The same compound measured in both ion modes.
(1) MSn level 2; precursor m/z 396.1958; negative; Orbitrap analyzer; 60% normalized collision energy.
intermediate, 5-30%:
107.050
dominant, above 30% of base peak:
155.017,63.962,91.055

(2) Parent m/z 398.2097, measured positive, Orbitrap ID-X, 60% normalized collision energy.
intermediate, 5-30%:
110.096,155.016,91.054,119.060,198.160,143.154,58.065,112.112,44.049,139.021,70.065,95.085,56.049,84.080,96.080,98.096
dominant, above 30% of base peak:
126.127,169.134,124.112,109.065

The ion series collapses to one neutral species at 397.2031 from 396.1958 as [M-H]-, 397.2024 from 398.2097 as [M+H]+.
formula	C19H31N3O4S
fragments	from the [M+H]+ precursor, 169.134 C9H17N2O+; 126.127 C8H16N+; 124.112 C8H14N+; 110.096 C7H12N+; 109.065 C7H9O+
smiles	Cc1ccc(S(=O)(=O)NC(C(=O)NCC2(C)CCN(C)CC2)C(C)O)cc1
